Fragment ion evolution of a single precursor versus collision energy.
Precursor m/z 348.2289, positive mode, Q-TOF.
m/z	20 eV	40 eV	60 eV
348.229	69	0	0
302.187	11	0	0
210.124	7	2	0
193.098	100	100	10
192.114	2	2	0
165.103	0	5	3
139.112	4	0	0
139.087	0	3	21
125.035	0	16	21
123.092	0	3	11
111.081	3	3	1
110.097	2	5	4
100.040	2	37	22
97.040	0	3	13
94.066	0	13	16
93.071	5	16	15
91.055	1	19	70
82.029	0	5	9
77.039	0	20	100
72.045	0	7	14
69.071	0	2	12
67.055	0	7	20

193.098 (C10H13N2O2+) rules the low-energy spectrum, and 77.039 (C6H5+) rules the high-energy one.
1. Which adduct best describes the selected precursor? [M+H]+
2. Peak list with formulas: 302.187 C17H24N3O2+, 193.098 C10H13N2O2+, 139.087 C7H11N2O+, 125.035 C5H5N2O2+, 123.092 C7H11N2+, 97.040 C4H5N2O+, 94.066 C6H8N+, 93.071 C7H9+
3. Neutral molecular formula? C19H29N3O3
4. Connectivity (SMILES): CCOC1CC(NC(=O)CCc2nnc(C3CCCC3)o2)C12CCC2
